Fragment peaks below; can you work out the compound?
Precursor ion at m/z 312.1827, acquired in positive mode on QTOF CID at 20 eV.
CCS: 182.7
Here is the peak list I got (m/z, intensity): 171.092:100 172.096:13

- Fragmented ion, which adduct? [M+H]+
- Monoisotopic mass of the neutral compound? 311.1746
- Parent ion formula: C17H22N5O+
- Which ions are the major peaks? 171.092 C11H11N2+
- Interpret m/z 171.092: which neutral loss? C6H11N3O
- Which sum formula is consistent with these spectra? C17H21N5O
- Connectivity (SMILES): Cc1nn(-c2ccccc2)cc1CNc1nnc(C(C)(C)C)o1
